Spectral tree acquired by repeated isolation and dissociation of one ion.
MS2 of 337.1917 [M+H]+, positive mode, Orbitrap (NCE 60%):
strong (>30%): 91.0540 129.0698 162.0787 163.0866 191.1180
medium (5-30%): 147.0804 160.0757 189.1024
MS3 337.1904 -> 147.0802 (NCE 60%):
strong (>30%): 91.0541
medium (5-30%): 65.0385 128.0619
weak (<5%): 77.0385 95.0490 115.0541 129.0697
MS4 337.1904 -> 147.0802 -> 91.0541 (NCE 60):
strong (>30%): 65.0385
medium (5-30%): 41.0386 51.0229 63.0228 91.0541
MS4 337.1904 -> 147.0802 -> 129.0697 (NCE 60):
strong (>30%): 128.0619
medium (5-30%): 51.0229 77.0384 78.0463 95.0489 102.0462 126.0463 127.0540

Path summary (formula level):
C21H25N2O2+ -(C11H14N2O)-> C10H11O+ -(C3H4O)-> C7H7+
C21H25N2O2+ -(C11H14N2O)-> C10H11O+ -(H2O)-> C10H9+
FORMULA	C21H24N2O2
SMILES	CCN1C(=O)CCc2cc(NC(=O)CCCc3ccccc3)ccc21
